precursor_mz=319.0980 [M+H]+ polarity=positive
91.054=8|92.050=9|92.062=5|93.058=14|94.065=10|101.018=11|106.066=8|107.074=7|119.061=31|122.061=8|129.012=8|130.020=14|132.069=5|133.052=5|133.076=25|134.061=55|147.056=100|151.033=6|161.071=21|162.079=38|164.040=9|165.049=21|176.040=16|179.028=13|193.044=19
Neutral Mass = 318.0899
Candidate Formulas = C13H11F5N4 (+1.1 ppm), C12H18F4O3S (-1.7 ppm), C13H14N6O2S (+2.6 ppm); 74 CHNOPSFCl formulas within 10 ppm
Formula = C13H14N6O2S
Fragments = 129.012 C4H5N2OS+, 101.018 C3H5N2S+, 91.054 C7H7+
Rdbe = 10
Groups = methoxy; thioether; benzene ring
Smiles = COc1ccc(C)cc1-n1nnnc1SCc1nnc(C)o1
Instrument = Bruker timsTOF Pro 2
Collision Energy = 40 eV
Ccs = 171.4
